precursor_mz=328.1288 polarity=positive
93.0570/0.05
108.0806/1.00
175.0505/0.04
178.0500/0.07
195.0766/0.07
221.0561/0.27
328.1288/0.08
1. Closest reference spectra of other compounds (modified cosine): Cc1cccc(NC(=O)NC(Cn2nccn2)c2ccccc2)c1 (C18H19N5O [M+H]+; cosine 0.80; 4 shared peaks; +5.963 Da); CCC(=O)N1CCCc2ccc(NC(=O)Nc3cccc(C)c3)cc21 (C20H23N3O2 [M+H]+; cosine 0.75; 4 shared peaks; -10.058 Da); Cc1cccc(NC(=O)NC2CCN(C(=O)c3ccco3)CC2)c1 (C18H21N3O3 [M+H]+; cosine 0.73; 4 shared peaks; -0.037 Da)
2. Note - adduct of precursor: [M+H]+
3. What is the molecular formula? C17H17N3O4
4. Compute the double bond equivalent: 11
5. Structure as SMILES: Cc1ccc(NC(=O)NN=Cc2ccc(OCC(=O)O)cc2)cc1
6. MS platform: Orbitrap ID-X
7. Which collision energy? stepped or merged NCE 20/30/60
